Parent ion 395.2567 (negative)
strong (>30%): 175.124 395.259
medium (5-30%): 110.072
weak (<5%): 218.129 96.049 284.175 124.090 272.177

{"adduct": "[M-H]-", "candidate_formulas": "C22H32N6O (+0.5 ppm), C17H38FN4O3P (-6.5 ppm), C22H37FN2OS (+7.4 ppm); 37 CHNOPSFCl formulas within 10 ppm", "formula": "C22H32N6O", "fragments": "175.124 C11H15N2-; 110.072 C5H8N3-", "smiles": "Cn1nc(C)cc1N1CCCC(NC(=O)c2ccnc(N3CCCC(C)C3)c2)C1", "name": "N-[1-(1,3-dimethyl-1H-pyrazol-5-yl)piperidin-3-yl]-2-(3-methylpiperidin-1-yl)pyridine-4-carboxamide", "instrument": "Bruker timsTOF Pro 2", "collision_energy": "40 eV", "ccs": "213.8"}
